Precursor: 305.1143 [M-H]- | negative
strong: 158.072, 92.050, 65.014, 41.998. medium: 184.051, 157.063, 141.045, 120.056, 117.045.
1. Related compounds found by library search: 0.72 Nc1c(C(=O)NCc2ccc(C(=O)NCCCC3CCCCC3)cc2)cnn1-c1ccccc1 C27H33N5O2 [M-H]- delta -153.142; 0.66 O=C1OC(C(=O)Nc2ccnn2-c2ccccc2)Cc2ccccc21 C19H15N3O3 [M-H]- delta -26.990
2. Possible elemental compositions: C10H19ClN6O3 (+2.8 ppm), C10H21F3N2O3S (-3.0 ppm), C16H14N6O (-4.4 ppm); 20 CHNOPSFCl formulas within 5 ppm
3. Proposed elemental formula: C16H14N6O
4. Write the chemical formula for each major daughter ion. 184.051 C10H6N3O-; 158.072 C9H8N3-; 141.045 C9H5N2-; 65.014 C3HN2-; 41.998 CNO-
5. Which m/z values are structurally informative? 41.998 = cyanate
6. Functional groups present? amide, benzene ring, pyridine, pyrazole
7. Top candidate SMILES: Nc1c(C(=O)NN=Cc2cccnc2)cnn1-c1ccccc1
8. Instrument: Orbitrap ID-X
9. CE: 60% (normalized)
